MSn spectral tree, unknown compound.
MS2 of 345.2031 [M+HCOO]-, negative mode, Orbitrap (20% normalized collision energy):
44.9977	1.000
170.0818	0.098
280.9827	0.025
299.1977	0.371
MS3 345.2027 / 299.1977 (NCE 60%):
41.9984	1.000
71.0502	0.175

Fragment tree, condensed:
C16H29N2O6-, minus CH2O2 gives C15H27N2O4-
Neutral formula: C15H28N2O4. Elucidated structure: C1(O)(CCNC(=O)N2CCOC(C(C)C)C2)CCOCC1.
